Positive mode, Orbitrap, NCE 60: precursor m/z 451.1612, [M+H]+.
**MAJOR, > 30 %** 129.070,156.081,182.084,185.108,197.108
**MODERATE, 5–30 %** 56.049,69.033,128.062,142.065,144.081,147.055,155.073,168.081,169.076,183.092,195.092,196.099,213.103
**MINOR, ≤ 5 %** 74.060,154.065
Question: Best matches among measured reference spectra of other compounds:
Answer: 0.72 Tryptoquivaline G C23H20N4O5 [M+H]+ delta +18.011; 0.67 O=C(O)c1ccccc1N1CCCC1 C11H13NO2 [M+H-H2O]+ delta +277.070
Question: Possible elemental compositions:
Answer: C23H22N4O6 (0.0 ppm), C14H30ClF2N6O2PS (-1.3 ppm), C24H29ClFO3P (+2.7 ppm), C21H27N2O7P (-3.7 ppm), C27H25F2O2P (-4.7 ppm); 126 CHNOPSFCl formulas within 5 ppm
Question: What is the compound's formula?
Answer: C23H22N4O6
Question: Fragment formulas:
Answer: 197.108 C13H13N2+; 185.108 C12H13N2+; 156.081 C11H10N+
Question: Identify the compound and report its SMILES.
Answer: CC1(C)C(=O)N2c3ccccc3C(O)(CC(C(=O)O)n3cnc4ccccc4c3=O)C2N1O
